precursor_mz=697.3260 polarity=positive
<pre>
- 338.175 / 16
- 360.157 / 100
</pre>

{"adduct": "[2M+Na]+", "formula": "C21H23NO3", "precursor_ion": "C42H46N2NaO6+", "fragments": "360.157 C21H23NNaO3+", "instrument": "Bruker timsTOF Pro 2", "collision_energy": "20/40/60 eV combined", "ccs": "256.0"}
